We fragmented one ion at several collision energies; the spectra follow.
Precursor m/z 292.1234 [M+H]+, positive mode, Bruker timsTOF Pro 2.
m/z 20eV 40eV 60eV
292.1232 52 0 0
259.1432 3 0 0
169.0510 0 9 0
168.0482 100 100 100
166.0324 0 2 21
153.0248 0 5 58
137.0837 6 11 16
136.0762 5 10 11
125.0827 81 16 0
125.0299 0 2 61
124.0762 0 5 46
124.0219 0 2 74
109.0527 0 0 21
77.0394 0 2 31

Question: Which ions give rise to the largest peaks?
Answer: 168.0482 C8H10NOS+; 166.0324 C8H8NOS+; 153.0248 C5H5N4S+; 136.0762 C8H10NO+; 125.0827 C5H9N4+; 125.0299 C6H7NS+; 124.0762 C7H10NO+; 124.0219 C6H6NS+
Question: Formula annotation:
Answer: C13H17N5OS
Question: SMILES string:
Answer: n1(CC=C)c(N)nnc1SCc1cc(OC)c(C)cn1
